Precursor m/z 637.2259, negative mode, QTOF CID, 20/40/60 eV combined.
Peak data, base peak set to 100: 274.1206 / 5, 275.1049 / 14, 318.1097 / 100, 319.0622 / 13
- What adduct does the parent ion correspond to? [2M-H]-
- Molecular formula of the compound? C15H17N3O5
- Exercise: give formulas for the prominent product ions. 318.1097 C15H16N3O5-, 274.1206 C14H16N3O3-
- Which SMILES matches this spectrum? c1(NC(=O)COCC2CCCO2)cccc(-c2noc(=O)[nH]2)c1
